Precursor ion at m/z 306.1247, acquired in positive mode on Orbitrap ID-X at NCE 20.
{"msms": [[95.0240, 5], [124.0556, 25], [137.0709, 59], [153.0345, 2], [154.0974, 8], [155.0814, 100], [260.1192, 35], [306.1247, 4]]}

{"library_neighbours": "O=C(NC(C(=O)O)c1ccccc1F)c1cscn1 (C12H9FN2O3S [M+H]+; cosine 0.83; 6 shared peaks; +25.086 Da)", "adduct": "[M+H]+", "formula": "C15H16FN3O3", "fragments": "260.1192 C14H15FN3O+, 154.0974 C7H12N3O+, 137.0709 C7H9N2O+, 124.0556 C7H7FN+, 95.0240 C4H3N2O+", "smiles": "CC(C)n1ccc(C(=O)NC(C(=O)O)c2ccccc2F)n1"}
